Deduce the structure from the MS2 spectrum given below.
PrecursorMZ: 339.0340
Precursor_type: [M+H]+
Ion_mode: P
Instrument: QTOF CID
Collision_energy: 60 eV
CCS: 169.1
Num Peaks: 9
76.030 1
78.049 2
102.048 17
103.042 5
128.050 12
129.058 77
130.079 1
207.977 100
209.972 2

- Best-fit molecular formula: C14H15BrN2O3
- Canonical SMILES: CCC(C(=O)O)C(=O)NCc1cc2cc(Br)ccc2[nH]1
